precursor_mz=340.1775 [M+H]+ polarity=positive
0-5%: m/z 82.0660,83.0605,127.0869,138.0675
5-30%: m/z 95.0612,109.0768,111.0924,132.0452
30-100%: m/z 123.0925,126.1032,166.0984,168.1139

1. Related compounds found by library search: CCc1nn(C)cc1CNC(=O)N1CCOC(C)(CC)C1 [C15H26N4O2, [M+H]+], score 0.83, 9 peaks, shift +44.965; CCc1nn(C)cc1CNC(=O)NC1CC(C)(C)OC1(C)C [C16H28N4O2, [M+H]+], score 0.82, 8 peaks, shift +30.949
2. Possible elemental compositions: C15H22FN5O3 (-1.3 ppm), C18H21N5O2 (+2.1 ppm), C15H25ClF3N3 (+3.9 ppm), C14H29NO6S (-3.9 ppm); 33 CHNOPSFCl formulas within 10 ppm
3. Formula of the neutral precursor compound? C18H21N5O2
4. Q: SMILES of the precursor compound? CCc1nn(C)cc1CNC(=O)N1CC(Oc2ccc(C#N)cc2)C1
5. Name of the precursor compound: 3-(4-cyanophenoxy)-N-[(3-ethyl-1-methyl-1H-pyrazol-4-yl)methyl]azetidine-1-carboxamide
6. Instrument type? Bruker timsTOF Pro 2
7. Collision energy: 40 eV
8. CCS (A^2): 172.5
